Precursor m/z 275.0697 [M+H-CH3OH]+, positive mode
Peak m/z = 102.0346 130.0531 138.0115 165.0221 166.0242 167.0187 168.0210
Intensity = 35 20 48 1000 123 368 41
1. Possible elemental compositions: C14H15ClN4O2 (+0.9 ppm), C12H14N6O2S (-4.1 ppm), C12H20ClN2O3P (-4.5 ppm), C10H21Cl2FN2O3 (-8.8 ppm); 67 CHNOPSFCl formulas within 10 ppm
2. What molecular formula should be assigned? C14H15ClN4O2
3. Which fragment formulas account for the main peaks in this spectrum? 165.0221 C8H6ClN2+; 102.0346 C7H4N+
4. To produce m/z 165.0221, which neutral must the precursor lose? C5H6N2O
5. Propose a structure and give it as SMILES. COC(C)(C)c1noc(Cc2c[nH]c3nccc(Cl)c23)n1
6. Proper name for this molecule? 5-({4-chloro-1H-pyrrolo[2,3-b]pyridin-3-yl}methyl)-3-(2-methoxypropan-2-yl)-1,2,4-oxadiazole
7. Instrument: Bruker timsTOF Pro 2
8. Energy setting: 40 eV
9. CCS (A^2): 155.4
